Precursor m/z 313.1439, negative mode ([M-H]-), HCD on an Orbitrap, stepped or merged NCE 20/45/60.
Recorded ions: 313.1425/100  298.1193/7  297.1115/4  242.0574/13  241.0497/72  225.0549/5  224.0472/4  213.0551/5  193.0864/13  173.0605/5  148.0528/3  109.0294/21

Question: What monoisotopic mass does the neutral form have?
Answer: 314.1518
Question: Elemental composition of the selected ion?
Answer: C19H21O4-
Question: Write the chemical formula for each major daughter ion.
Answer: 298.1193 C18H18O4-, 242.0574 C14H10O4-, 241.0497 C14H9O4-, 225.0549 C14H9O3-, 109.0294 C6H5O2-
Question: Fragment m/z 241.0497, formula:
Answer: C14H9O4-
Question: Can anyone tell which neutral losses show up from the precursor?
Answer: CH3 (a methyl radical) to 298.1193
Question: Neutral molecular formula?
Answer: C19H22O4
Question: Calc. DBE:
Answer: 9
Question: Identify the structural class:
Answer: Aryltetralin lignans
Question: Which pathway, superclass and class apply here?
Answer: Shikimates and Phenylpropanoids / Lignans / Arylnaphthalene and aryltetralin lignans
Question: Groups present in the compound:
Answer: phenol; methoxy; benzene ring
Question: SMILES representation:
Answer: COc1cc2c(cc1O)C(c1ccc(O)c(O)c1)C(C)C(C)C2
Question: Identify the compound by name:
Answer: (+)-(7'S,8S,8'S)-3',4,4'-trihydroxy-5-methoxy-2,7'-cyclolignan
Question: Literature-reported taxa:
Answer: Machilus robusta
